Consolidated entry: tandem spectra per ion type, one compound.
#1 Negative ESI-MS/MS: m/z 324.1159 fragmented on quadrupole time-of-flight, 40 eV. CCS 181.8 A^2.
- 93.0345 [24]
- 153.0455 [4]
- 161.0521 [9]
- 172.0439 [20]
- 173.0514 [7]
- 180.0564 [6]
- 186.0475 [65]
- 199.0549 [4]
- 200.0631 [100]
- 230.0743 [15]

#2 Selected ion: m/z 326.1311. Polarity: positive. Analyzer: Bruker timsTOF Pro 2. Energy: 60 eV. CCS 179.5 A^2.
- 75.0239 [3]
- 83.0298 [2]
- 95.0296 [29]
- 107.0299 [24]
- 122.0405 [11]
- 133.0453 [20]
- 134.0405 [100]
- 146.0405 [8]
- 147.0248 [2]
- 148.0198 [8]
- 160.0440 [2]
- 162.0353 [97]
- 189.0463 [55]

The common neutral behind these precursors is 325.1232 from 324.1159 as [M-H]-, 325.1238 from 326.1311 as [M+H]+.
Question: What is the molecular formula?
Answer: C18H16FN3O2
Question: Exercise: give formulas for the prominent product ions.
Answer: from the [M-H]- precursor, 230.0743 C12H9FN3O-; 200.0631 C11H7FN3-; 186.0475 C10H5FN3-; 172.0439 C10H5FN2-; 93.0345 C6H5O-
Question: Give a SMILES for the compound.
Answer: N(CCOc1ccccc1)C(=O)c1c[nH]nc1-c1ccc(F)cc1
